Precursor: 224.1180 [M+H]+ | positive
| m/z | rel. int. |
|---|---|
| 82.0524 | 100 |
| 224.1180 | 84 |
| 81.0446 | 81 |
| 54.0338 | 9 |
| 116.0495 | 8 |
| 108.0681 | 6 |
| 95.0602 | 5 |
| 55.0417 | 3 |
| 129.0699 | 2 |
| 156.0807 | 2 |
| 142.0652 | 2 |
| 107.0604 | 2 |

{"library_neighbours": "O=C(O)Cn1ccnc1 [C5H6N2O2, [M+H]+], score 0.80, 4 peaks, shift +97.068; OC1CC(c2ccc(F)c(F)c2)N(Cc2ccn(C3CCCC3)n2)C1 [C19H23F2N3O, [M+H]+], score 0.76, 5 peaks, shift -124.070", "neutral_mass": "223.1109", "formula": "C14H13N3", "class": "Organoheterocyclic compounds / Imidazopyridines", "groups": "nitrile, benzene ring, imidazole", "name": "Fadrozole", "smiles": "N#Cc1ccc(C2CCCc3cncn32)cc1", "instrument": "Orbitrap ID-X", "collision_energy": "merged NCE 20/45/60"}
